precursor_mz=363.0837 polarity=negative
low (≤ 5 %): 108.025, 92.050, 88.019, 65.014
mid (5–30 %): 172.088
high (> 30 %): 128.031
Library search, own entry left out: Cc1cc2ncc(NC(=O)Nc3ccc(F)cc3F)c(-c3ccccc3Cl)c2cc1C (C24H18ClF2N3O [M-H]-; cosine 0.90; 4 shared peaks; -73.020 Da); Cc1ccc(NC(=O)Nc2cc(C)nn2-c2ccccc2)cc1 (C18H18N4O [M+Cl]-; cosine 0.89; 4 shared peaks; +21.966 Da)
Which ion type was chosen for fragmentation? [M+Cl]-
What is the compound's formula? C17H14F2N4O
Annotated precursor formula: C17H14ClF2N4O-
Top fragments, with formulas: 172.088 C10H10N3-, 128.031 C6H4F2N-, 88.019 C6H2N-
2D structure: c1(NC(=O)Nc2cc(C)nn2-c2ccccc2)ccc(F)c(F)c1
MS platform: Orbitrap ID-X
Which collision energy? NCE 60%
